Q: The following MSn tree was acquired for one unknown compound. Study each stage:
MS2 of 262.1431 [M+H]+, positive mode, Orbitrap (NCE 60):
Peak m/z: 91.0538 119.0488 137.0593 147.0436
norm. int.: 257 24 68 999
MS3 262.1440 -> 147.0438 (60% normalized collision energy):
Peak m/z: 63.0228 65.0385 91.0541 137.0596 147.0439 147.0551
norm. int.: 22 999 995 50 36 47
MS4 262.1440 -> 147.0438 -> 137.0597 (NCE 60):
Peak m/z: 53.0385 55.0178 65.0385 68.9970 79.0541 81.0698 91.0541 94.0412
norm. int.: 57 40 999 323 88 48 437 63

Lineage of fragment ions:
C15H20NO3+ -(C6H13NO)-> C9H7O2+
Which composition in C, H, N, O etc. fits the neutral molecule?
C15H19NO3
Structure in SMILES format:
CC1(O)CCCN(C(=O)c2ccc3c(c2)CCO3)C1
